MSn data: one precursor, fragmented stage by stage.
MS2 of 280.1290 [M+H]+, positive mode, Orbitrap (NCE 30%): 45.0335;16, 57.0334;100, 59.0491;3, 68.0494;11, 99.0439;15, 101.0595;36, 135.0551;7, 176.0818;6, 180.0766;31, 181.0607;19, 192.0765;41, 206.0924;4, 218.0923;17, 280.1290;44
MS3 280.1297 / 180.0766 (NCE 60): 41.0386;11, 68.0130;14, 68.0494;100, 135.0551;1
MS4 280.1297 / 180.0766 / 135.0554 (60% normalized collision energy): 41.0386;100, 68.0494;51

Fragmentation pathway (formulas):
C13H18N3O4+, minus C5H8O2 gives C8H10N3O2+, minus CH3NO gives C7H7N2O+
FORMULA: C13H17N3O4
SMILES: O=C(NCC1COCCO1)c1cc(=O)[nH]c(C2CC2)n1
